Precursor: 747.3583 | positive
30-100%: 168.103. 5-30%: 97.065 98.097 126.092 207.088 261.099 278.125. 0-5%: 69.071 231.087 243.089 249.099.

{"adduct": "[2M+H]+", "formula": "C18H23N5O4", "fragments": "168.103 C9H14NO2+; 126.092 C7H12NO+; 97.065 C6H9O+", "smiles": "Cn1c(=O)c2cc(NC(=O)CCNC(=O)C3CCCC3)cnc2n(C)c1=O", "instrument": "Bruker timsTOF Pro 2", "collision_energy": "60 eV", "ccs": "264.3"}
